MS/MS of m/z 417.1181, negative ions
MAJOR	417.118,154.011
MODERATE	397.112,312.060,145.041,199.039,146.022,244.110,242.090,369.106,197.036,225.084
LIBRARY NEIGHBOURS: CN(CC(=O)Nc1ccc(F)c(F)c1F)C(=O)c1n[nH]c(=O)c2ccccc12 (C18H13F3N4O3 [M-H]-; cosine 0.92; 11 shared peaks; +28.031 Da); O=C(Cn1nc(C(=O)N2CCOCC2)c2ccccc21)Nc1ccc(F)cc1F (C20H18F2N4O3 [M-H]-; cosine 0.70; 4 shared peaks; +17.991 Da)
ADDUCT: [M-H]-
FORMULA: C20H17F3N4O3
FRAGMENTS: 397.112 C20H15F2N4O3-; 154.011 C7H2F2NO-; 145.041 C8H5N2O-
NEUTRAL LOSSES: FH (hydrogen fluoride) to 397.112
RDBE: 13
GROUPS: amide; benzene ring; aryl fluoride
SMILES: CCCN(CC(=O)Nc1ccc(F)c(F)c1F)C(=O)c1n[nH]c(=O)c2ccccc12
NAME: 2-[1-(4-oxo-3,4-dihydrophthalazin-1-yl)-N-propylformamido]-N-(2,3,4-trifluorophenyl)acetamide
INSTRUMENT: Bruker timsTOF Pro 2
COLLISION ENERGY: 20/40/60 eV combined
CCS: 191.7
